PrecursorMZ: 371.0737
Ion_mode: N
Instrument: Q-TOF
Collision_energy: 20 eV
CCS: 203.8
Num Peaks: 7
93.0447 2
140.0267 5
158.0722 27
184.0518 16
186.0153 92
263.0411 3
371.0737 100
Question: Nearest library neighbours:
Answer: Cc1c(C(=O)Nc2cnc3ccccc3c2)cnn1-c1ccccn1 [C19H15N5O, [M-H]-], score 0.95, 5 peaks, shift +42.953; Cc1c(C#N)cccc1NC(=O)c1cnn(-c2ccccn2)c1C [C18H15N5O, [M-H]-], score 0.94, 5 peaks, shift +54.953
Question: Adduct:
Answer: [M-H]-
Question: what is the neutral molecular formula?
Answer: C18H17ClN4OS
Question: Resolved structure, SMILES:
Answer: c1cc(NC(=O)c2cnn(-c3ccccn3)c2C)cc(CSC)c1Cl
